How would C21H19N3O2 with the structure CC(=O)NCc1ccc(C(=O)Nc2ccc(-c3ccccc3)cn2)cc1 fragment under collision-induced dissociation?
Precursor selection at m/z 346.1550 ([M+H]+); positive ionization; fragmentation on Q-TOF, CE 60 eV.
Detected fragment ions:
<pre>
77.0397, 29%
79.0560, 33%
89.0398, 86%
91.0548, 4%
105.0341, 28%
106.0659, 100%
107.0497, 5%
116.0504, 25%
126.0474, 3%
127.0551, 93%
128.0520, 37%
133.0530, 3%
134.0610, 60%
148.0764, 11%
152.0496, 4%
153.0587, 14%
154.0661, 37%
172.0760, 3%
176.0717, 36%
259.1236, 6%
</pre>
Collision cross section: 195.2
